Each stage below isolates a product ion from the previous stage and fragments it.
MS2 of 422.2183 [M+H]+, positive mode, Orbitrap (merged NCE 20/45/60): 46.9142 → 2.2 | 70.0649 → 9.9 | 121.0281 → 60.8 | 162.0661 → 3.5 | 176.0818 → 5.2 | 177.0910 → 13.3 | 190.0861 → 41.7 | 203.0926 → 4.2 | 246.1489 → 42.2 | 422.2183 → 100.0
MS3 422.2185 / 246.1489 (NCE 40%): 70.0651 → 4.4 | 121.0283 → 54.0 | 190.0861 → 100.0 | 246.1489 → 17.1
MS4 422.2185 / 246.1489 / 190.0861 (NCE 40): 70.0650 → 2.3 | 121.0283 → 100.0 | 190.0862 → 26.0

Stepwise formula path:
C23H28N5O3+, minus C8H8N4O gives C15H20NO2+, minus C4H8 gives C11H12NO2+
FORMULA	C23H27N5O3
NAME	2-[4-(4-BUTOXYBENZOYL)PIPERAZIN-1-YL]-4-METHYL-3H,4H-PYRIDO[3,4-B]PYRAZIN-3-ONE
SMILES	CCCCOc1ccc(C(=O)N2CCN(c3nc4ccncc4n(C)c3=O)CC2)cc1
